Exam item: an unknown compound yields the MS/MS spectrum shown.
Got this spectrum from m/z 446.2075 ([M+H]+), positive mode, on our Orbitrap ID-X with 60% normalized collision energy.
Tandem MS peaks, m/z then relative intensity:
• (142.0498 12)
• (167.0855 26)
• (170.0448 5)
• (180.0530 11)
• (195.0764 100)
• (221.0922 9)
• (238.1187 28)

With [M+H]+ as the ion type, we get M = 446.2075 - 1.0073 = 445.2002.
5 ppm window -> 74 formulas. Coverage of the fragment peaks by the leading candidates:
C17H29FN7O4P -0.1 ppm, 100%
C26H27N3O4 +0.2 ppm, 100%
C24H29F2N3OS +0.6 ppm, 100%
C16H25F2N9O4 +1.0 ppm, 100%
C23H28FN3O5 -2.4 ppm, 100%
Tie-break: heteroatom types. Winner C26H27N3O4 (+0.2 ppm, RDBE 15); runner-up C16H25F2N9O4 needs more element kinds.
Candidate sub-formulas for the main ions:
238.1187 C11H16N3O3+, loss of C15H12O
221.0922 C11H13N2O3+, loss of C15H15NO
195.0764 C9H11N2O3+, loss of C17H17NO
180.0530 C8H8N2O3+, loss of C18H20NO
167.0855 C13H11+, loss of C13H17N3O4
Cleaved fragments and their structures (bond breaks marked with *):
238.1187 *NCCN1CCn2cc(OC)c(=O)cc2C1=O
221.0922 *CCN1CCn2cc(OC)c(=O)cc2C1=O
195.0764 *N1CCn2cc(OC)c(=O)cc2C1=O
180.0530 *Oc1cn2c(cc1=O)C(=O)N(*)CC2
Spectrum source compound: COc1cn2c(cc1=O)C(=O)N(CCNC(=O)CC(c1ccccc1)c1ccccc1)CC2, C26H27N3O4.
